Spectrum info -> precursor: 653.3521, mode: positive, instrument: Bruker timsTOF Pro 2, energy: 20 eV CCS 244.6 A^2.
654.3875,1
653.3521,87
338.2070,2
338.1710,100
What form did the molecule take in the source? [2M+Na]+
Molecular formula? C15H21N7O
